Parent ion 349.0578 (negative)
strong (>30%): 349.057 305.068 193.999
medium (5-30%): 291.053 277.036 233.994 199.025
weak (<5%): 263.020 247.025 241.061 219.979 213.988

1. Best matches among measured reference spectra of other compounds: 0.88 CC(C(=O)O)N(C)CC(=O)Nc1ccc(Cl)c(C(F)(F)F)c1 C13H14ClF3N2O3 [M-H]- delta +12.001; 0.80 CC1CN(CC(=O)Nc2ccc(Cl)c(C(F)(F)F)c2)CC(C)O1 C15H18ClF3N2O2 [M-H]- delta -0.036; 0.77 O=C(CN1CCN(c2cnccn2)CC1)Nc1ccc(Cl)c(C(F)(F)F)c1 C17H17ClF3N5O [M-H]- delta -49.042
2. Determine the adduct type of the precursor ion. [M-H]-
3. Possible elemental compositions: C14H14ClF3N2O3 (+1.6 ppm), C14H19FO5S2 (-2.0 ppm), C19H17Cl2FO (+2.9 ppm), C15H15N2O6P (-4.8 ppm), C10H18F3N2O4PS (-7.5 ppm); 132 CHNOPSFCl formulas within 10 ppm
4. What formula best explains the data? C14H14ClF3N2O3
5. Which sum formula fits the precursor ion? C14H13ClF3N2O3-
6. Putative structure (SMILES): CN(CC(=O)Nc1ccc(Cl)c(C(F)(F)F)c1)C1CCOC1=O
7. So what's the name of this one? N-[4-chloro-3-(trifluoromethyl)phenyl]-2-[methyl(2-oxooxolan-3-yl)amino]acetamide
8. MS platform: Bruker timsTOF Pro 2
9. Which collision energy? 20/40/60 eV combined
10. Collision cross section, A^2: 173.9
